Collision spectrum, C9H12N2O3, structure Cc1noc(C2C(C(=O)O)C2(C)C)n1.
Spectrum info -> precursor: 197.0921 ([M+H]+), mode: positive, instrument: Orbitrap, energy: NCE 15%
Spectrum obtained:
179.0815 / 100 C9H11N2O2+,
197.0920 / 23 C9H13N2O3+,
83.0239 / 16 C3H3N2O+,
151.0865 / 15 C8H11N2O+,
95.0491 / 7 C6H7O+,
123.0439 / 2
